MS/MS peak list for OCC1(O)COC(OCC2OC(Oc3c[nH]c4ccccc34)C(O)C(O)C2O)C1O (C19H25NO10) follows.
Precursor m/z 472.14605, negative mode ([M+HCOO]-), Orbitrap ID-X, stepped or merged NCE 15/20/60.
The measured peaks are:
# mass | Int. | label
59.01350 | 53 | C2H3O2-
71.01352 | 39 | C3H3O2-
89.02417 | 16 | C3H5O3-
131.03732 | 12 | C8H5NO-
132.04521 | 19 | C8H6NO-
233.06573 | 11 | C9H13O7-
293.08615 | 60 | C11H17O9-
426.13812 | 100 | C19H24NO10-
